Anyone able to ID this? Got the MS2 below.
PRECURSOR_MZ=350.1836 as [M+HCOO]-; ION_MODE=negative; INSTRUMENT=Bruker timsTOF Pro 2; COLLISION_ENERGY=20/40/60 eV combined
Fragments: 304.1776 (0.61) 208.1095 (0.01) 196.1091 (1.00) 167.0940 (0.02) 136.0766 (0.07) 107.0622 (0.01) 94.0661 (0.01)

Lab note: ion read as [M+HCOO]-, so M = 350.1836 - 44.9982 = 305.1854 Da.
Exam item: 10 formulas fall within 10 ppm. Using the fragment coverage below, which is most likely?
C15H23N5O2 +0.7 ppm, 100%
C12H24FN5O3 -3.0 ppm, 99%
C10H24ClN9 +3.5 ppm, 99%
C13H28N3O3P -4.7 ppm, 99%
C13H22F3N5 +8.7 ppm, 100%
Coverage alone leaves C15H23N5O2 and C13H22F3N5 tied. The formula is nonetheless C15H23N5O2 (+0.7 ppm, RDBE 7).
Working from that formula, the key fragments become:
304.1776 C15H22N5O2-, loss of formic acid from the adduct (CH2O2)
196.1091 C9H14N3O2-, loss of C7H10N2O2
136.0766 C8H10NO-, loss of C8H14N4O3
So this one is 1-[1-(3,5-dimethyl-1,2-oxazol-4-yl)propyl]-3-[(3,5-dimethyl-1H-pyrazol-4-yl)methyl]urea, C15H23N5O2, with SMILES CCC(NC(=O)NCc1c(C)n[nH]c1C)c1c(C)noc1C.
